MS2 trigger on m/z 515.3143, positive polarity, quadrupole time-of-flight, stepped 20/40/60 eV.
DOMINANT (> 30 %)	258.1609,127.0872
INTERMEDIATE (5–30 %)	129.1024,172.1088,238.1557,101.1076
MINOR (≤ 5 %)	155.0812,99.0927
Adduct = [2M+H]+
Neutral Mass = 257.1540
Precursor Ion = C24H41F2N6O4+
Fragments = 258.1609 C12H21FN3O2+; 172.1088 C7H14N3O2+; 129.1024 C6H13N2O+; 127.0872 C6H11N2O+; 101.1076 C5H13N2+
Formula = C12H20FN3O2
Rdbe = 4
Groups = lactam; urea; piperazine
Smiles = CCN1CCN(C(=O)NC2CC(C)(F)C2)CC1=O
